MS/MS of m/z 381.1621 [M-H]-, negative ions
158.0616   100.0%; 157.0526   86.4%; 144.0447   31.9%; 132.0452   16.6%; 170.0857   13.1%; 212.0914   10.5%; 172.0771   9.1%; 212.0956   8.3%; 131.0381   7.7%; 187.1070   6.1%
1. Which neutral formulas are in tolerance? C22H23FN2O3 (+0.3 ppm), C13H26N4O9 (-1.6 ppm), C14H27FN4O5S (+2.0 ppm), C10H26N10O2S2 (+3.2 ppm), C9H25F3N8O3S (-7.5 ppm); 90 CHNOPSFCl formulas within 10 ppm
2. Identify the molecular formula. C22H23FN2O3
3. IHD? 12
4. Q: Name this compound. 2-(4-fluorophenyl)-2-[4-(5-methoxy-1H-indol-3-yl)piperidin-1-yl]acetic acid
5. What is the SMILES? COc1ccc2[nH]cc(C3CCN(C(C(=O)O)c4ccc(F)cc4)CC3)c2c1
6. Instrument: Bruker timsTOF Pro 2
7. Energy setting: 60 eV
8. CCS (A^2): 194.0
